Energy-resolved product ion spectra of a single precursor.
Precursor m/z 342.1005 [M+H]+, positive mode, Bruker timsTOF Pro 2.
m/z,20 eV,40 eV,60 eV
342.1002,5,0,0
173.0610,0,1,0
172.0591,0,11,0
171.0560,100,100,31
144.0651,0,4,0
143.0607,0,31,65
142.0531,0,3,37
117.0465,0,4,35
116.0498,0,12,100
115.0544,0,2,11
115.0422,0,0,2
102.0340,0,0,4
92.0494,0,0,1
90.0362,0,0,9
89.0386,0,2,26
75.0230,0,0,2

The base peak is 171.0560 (C10H7N2O+) when the collision energy is low and 116.0498 (C8H6N+) when it is high.
Formula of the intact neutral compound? C18H16ClN3O2. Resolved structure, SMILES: COc1cc(Cl)c(C)cc1NC(=O)c1ccc(-n2cccn2)cc1.
